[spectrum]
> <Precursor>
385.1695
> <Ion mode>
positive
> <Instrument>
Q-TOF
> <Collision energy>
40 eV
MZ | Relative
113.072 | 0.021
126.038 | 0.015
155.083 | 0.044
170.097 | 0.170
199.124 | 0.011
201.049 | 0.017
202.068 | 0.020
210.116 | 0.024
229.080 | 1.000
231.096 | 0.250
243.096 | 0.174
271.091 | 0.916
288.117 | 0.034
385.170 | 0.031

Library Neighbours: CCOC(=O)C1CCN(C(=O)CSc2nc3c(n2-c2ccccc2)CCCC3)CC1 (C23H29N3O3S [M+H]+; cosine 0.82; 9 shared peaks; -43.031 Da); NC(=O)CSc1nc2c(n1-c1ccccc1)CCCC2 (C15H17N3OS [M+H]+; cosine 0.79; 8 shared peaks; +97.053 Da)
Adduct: [M+H]+
Neutral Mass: 384.1620
Candidate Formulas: C20H24N4O2S (+0.6 ppm), C17H25FN4O3S (-2.4 ppm), C19H28O6S (+4.1 ppm), C16H32O6S2 (-4.7 ppm), C12H29ClN8S2 (-6.0 ppm); 98 CHNOPSFCl formulas within 10 ppm
Formula: C20H24N4O2S
Fragments: 271.091 C15H15N2OS+, 231.096 C13H15N2S+, 229.080 C13H13N2S+
Smiles: O=C(CSc1nc2c(n1-c1ccccc1)CCCC2)NC1CCCNC1=O
